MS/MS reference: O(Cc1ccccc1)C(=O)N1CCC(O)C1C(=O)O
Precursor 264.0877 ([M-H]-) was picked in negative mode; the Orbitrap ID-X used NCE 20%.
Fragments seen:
S [above 30% of base peak]: 100.0034. M [5-30%]: 107.0497, 156.0295, 264.0868. W [below 5%]: 202.0866.
